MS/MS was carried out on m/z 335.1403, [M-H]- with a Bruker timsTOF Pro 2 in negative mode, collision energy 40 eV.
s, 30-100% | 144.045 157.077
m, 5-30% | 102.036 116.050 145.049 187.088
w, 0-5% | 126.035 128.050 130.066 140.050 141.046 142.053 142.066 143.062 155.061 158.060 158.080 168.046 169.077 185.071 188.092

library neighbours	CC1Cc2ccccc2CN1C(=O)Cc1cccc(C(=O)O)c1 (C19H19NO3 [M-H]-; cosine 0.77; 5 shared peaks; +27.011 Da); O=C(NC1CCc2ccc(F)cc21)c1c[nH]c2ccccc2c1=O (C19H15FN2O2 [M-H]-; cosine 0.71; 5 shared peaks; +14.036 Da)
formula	C20H20N2O3
smiles	N#Cc1cccc(C2CN(C(=O)CCc3ccc(O)cc3)CCO2)c1
